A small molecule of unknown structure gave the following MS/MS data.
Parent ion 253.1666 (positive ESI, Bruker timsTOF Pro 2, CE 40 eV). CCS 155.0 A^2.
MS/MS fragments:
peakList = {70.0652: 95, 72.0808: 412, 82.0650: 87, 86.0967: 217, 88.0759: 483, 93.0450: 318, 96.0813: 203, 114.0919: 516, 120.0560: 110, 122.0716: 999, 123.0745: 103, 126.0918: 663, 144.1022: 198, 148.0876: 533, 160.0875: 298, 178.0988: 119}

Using [M+H]+, the arithmetic 253.1666 - 1.0073 gives 252.1593 Da for M.
Formula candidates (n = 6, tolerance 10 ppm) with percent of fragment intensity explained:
C9H21FN4O3 -1.8 ppm, 50%
C12H20N4O2 +2.8 ppm, 93%
C10H25N2O3P -3.8 ppm, 76%
C11H25ClN2O2 -4.5 ppm, 54%
C7H21ClN8 +6.2 ppm, 44%
Preferred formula C12H20N4O2 -- +2.8 ppm, RDBE 5, strongest fragment support.
How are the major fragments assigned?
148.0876 C8H10N3+, loss of C4H11NO2
126.0918 C7H12NO+, loss of C5H9N3O
122.0716 C6H8N3+, loss of C6H13NO2
114.0919 C6H12NO+, loss of C6H9N3O
88.0759 C4H10NO+, loss of C8H11N3O
Candidate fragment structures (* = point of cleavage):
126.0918 *CC1(C*)COCCN1C
122.0716 *CNc1ncc(C)cn1
88.0759 *COCCN(*)C
Result: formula C12H20N4O2, SMILES Cc1cnc(NCC2(CO)COCCN2C)nc1
